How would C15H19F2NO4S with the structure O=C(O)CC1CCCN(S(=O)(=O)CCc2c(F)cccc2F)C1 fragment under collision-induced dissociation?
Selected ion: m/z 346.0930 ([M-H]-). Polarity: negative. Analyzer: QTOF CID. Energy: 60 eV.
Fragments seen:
intense (above 30% of base peak): 63.9626 [O2S-], 64.9712 [HO2S-], 84.0217 [C4H4O2-], 93.0144 [C6H2F-], 124.0769 [C7H10NO-], 142.0878 [C7H12NO2-]
moderate (5-30%): 83.0127 [C4H3O2-], 93.0172, 95.0306 [C6H4F-], 113.0196 [C6H3F2-]
faint (below 5%): 83.0145, 83.0501 [C5H7O-], 95.0501 [C6H7O-], 134.0411, 135.0249, 148.0554, 148.0583
CCS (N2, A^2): 173.7
